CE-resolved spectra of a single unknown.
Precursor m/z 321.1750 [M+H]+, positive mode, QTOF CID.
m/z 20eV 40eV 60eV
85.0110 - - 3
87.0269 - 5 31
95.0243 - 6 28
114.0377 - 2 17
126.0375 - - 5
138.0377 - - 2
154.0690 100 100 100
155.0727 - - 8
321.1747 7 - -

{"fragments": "154.0690 C8H12NS+, 114.0377 C5H8NS+, 95.0243 C4H3N2O+", "formula": "C16H24N4OS", "smiles": "c1nn(C(C)(C)C)cc1C(=O)NC(C)(C)c1nc(C)c(C)s1"}
